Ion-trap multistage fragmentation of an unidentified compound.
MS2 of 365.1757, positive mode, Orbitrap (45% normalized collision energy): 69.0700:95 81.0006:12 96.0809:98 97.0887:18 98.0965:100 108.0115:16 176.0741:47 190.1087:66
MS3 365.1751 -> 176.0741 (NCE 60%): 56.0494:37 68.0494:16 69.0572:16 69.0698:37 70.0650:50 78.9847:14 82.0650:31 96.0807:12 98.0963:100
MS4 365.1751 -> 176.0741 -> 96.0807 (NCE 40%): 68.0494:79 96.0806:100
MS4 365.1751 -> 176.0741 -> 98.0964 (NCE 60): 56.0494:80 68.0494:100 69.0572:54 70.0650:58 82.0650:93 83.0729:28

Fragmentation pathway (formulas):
C16H25N6O2S+ -(C9H11N5)-> C7H14NO2S+ -(CH4O2S)-> C6H10N+
C16H25N6O2S+ -(C9H11N5)-> C7H14NO2S+ -(CH2O2S)-> C6H12N+
Question: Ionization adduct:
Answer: [M+H]+
Question: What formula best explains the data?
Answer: C16H24N6O2S
Question: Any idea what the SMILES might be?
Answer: Cc1cc(C)n(-c2ccnc(NC3CCN(S(C)(=O)=O)CC3C)n2)n1
